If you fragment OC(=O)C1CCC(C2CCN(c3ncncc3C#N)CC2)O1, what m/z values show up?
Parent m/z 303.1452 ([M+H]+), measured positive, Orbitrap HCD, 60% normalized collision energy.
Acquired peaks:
+++ (above 30% of base peak)	133.0513 / 121.0512 / 69.0336
++ (5-30%)	87.0442 / 91.0544 / 93.0701 / 67.0543 / 79.0543 / 95.0493 / 43.0179 / 81.0700 / 119.0859 / 85.0286 / 55.0543 / 106.0403 / 95.0857
